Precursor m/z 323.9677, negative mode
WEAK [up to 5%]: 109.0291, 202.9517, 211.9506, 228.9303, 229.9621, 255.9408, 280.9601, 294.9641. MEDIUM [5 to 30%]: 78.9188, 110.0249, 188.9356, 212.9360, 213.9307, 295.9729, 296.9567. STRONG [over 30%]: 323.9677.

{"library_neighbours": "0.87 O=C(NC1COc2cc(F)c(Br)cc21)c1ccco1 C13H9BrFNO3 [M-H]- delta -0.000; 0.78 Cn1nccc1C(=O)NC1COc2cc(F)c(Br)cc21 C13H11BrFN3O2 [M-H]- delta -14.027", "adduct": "[M-H]-", "neutral_mass": "324.9750", "formula": "C13H9BrFNO3", "fragments": "213.9307 C7H2BrFNO-; 188.9356 C6H3BrFO-; 78.9188 Br-", "rdbe": "9", "name": "N-(5-bromo-6-fluoro-2,3-dihydro-1-benzofuran-3-yl)furan-3-carboxamide", "smiles": "O=C(NC1COc2cc(F)c(Br)cc21)c1ccoc1", "instrument": "Bruker timsTOF Pro 2", "collision_energy": "20/40/60 eV combined", "ccs": "161.4"}
